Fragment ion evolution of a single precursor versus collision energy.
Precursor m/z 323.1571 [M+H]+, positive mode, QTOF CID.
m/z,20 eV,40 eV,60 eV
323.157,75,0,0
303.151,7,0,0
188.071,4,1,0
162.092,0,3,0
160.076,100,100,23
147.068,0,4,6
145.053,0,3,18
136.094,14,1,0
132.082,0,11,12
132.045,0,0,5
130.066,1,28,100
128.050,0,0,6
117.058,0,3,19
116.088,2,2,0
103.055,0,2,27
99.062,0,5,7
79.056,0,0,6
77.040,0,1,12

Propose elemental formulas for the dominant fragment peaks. 136.094 C6H12F2N+, 130.066 C6H9FNO+, 117.058 C5H8FNO+. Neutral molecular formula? C17H20F2N2O2. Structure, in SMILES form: COc1cccc2[nH]cc(CC(=O)NC3CCC(F)(F)CC3)c12.
